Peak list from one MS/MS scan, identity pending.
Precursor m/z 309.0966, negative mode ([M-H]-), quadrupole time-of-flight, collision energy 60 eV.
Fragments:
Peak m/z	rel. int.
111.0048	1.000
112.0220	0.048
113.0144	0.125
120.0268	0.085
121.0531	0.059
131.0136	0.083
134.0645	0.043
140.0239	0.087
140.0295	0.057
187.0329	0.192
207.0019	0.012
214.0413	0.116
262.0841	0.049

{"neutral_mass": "310.1041", "precursor_ion": "C14H12F3N4O-", "fragments": "111.0048 C6HF2-", "formula": "C14H13F3N4O", "rdbe": "9", "groups": "amide, benzene ring, piperidine, aryl fluoride", "smiles": "O=C(c1ccc(F)c(F)c1F)N1CCCCC1c1nc[nH]n1"}
